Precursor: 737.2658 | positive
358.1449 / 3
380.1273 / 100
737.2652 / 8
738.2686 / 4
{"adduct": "[2M+Na]+", "neutral_mass": "357.1376", "formula": "C20H20FNO4", "fragments": "380.1273 C20H20FNNaO4+", "instrument": "Bruker timsTOF Pro 2", "collision_energy": "20/40/60 eV combined", "ccs": "257.2"}
